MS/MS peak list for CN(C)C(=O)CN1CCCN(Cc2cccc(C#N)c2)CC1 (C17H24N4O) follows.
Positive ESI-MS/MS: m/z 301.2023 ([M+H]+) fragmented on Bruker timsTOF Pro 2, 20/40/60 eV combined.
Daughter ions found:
mass=301.2033, height=100 = C17H25N4O+ | mass=228.1503, height=74 = C14H18N3+ | mass=116.0501, height=60 = C8H6N+ | mass=84.0816, height=9 = C5H10N+ | mass=159.0922, height=8 = C10H11N2+ | mass=185.1075, height=7 = C12H13N2+ | mass=89.0393, height=7 = C7H5+ | mass=82.0660, height=5 = C5H8N+.
CCS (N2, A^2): 171.9
